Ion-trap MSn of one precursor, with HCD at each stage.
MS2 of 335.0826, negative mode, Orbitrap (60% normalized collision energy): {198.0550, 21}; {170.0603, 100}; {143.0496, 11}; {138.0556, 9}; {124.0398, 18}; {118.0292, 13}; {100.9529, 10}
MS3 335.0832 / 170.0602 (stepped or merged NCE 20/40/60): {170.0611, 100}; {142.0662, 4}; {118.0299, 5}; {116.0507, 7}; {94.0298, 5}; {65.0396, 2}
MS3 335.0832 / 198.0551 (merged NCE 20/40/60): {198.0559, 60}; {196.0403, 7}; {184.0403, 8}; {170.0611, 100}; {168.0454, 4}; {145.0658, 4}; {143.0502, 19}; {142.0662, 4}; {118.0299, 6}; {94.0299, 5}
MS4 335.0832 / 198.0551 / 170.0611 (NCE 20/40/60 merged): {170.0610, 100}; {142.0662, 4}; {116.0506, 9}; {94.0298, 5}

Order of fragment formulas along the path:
C19H12FN2O3-, minus C8H4FNO2 gives C11H8NO-
C19H12FN2O3-, minus C7H4FNO gives C12H8NO2-, minus CO gives C11H8NO-
Precursor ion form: [M-H]-. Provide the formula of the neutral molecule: C19H13FN2O3. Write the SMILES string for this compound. Cn1c(C(=O)Nc2ccccc2F)cc2c(=O)oc3ccccc3c21. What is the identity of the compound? N-(2-FLUOROPHENYL)-1-METHYL-4-OXO-1H,4H-CHROMENO[4,3-B]PYRROLE-2-CARBOXAMIDE.
